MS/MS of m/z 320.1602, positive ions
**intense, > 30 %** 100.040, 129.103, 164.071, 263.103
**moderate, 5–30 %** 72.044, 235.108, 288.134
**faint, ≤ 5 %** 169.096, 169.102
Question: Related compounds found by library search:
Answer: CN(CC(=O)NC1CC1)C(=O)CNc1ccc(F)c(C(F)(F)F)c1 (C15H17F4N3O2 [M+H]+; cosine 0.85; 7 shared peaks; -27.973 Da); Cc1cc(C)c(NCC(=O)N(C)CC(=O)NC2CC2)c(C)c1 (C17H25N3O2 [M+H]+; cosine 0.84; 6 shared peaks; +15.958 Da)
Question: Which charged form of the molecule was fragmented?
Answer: [M+H]+
Question: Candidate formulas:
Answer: C16H21N3O4 (-0.9 ppm), C9H21N9O2S (-3.0 ppm), C11H21F4N3O3 (+3.2 ppm), C16H24ClF2NO (+4.6 ppm); 31 CHNOPSFCl formulas within 10 ppm
Question: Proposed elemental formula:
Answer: C16H21N3O4
Question: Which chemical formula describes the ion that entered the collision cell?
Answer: C16H22N3O4+
Question: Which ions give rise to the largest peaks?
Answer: 164.071 C9H10NO2+; 129.103 C6H13N2O+; 100.040 C4H6NO2+
Question: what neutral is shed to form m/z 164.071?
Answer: C7H12N2O2
Question: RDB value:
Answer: 8
Question: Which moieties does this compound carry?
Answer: ester, amide, methoxy, aniline nitrogen, benzene ring
Question: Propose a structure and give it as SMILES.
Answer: COC(=O)c1ccc(NCC(=O)N(C)CC(=O)NC2CC2)cc1
Question: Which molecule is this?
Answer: methyl 4-[({[(cyclopropylcarbamoyl)methyl](methyl)carbamoyl}methyl)amino]benzoate
Question: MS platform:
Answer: Bruker timsTOF Pro 2
Question: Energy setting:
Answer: 20 eV
Question: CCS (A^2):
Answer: 180.9
